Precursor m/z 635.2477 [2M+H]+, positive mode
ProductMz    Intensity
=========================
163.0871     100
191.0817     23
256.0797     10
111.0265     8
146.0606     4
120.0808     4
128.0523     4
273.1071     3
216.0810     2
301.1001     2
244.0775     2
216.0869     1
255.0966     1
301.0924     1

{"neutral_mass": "317.1198", "formula": "C16H19N3O2S", "smiles": "CC(Nc1cccc(C(N)=O)c1)C(=O)NCCc1cccs1", "instrument": "Bruker timsTOF Pro 2", "collision_energy": "60 eV", "ccs": "242.4"}
